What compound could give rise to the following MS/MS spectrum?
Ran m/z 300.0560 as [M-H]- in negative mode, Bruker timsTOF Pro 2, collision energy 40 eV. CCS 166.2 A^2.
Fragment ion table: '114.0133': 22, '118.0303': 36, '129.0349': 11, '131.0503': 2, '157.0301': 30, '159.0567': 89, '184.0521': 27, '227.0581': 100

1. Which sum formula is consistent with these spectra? C13H11N5O2S
2. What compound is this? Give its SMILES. c1(-c2ccccc2O)cc(C(=O)Nc2nnc(C)s2)[nH]n1
